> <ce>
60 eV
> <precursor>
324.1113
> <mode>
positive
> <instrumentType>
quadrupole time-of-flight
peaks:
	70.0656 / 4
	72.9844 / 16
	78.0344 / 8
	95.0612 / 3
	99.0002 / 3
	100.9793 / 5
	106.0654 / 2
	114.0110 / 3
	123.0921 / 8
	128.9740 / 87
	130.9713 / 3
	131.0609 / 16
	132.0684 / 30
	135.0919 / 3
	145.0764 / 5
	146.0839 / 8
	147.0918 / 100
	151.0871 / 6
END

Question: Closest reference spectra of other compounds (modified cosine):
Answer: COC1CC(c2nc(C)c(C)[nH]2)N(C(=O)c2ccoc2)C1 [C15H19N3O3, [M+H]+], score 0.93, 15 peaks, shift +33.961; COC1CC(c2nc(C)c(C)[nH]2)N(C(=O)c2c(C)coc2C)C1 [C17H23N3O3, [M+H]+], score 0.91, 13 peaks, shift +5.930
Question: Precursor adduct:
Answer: [M+H]+
Question: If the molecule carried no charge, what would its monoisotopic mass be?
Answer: 323.1037
Question: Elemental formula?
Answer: C15H18ClN3O3
Question: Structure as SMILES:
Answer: COC1CC(c2nc(C)c(C)[nH]2)N(C(=O)c2ccc(Cl)o2)C1
